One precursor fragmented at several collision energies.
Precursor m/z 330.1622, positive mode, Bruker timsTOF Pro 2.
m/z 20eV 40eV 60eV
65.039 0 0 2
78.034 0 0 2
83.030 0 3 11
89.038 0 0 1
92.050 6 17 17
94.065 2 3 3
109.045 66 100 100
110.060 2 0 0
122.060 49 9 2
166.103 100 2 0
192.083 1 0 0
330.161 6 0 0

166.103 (C10H13FN+) is most intense at low collision energy but is overtaken by 109.045 (C7H6F+) at high collision energy.
1. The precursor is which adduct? [M+H]+
2. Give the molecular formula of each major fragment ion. 166.103 C10H13FN+, 122.060 C7H8NO+, 109.045 C7H6F+, 92.050 C6H6N+
3. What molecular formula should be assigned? C18H20FN3O2
4. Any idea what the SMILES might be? COc1ncccc1CNC(=O)N(Cc1ccccc1F)C1CC1
